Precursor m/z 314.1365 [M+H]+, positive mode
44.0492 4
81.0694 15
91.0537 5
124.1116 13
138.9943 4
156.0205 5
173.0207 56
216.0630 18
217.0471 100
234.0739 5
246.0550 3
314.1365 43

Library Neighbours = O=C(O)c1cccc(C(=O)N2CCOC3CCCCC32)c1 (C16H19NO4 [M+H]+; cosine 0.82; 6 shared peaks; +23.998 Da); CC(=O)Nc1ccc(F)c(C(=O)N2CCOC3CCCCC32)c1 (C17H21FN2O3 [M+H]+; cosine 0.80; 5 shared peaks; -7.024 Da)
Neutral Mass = 313.1290
Formula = C16H18F3NO2
Fragments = 217.0471 C10H8F3O2+; 216.0630 C10H9F3NO+; 173.0207 C8H4F3O+
Smiles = O=C(c1ccc(C(F)(F)F)cc1)N1CCOC2CCCCC21
Instrument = Orbitrap ID-X
Collision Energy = NCE 30%
